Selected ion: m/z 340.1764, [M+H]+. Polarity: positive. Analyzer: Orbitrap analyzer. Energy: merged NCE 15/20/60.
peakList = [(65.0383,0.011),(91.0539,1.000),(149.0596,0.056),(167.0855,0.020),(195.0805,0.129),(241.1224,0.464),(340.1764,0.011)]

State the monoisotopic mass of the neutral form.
339.1695
Formula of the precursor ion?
C18H22N5O2+
Fragmentation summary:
241.1224 C16H17O2+; 195.0805 C14H11O+; 91.0539 C7H7+
The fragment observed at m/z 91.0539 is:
C7H7+
The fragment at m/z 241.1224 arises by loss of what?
C2H5N5
Is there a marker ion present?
91.0539 = benzyl/tropylium
Predicted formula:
C18H21N5O2
IHD?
11
Identify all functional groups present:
aniline nitrogen; benzene ring
Q: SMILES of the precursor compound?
CCOc1cc(CNc2nnnn2C)ccc1OCc1ccccc1
Compound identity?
N-[4-(benzyloxy)-3-ethoxybenzyl]-1-methyl-1H-tetrazol-5-amine
